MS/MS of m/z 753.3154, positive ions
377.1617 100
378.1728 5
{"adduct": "[2M+H]+", "formula": "C21H20N4O3", "rdbe": "14", "instrument": "Bruker timsTOF Pro 2", "collision_energy": "20 eV", "ccs": "270.9"}
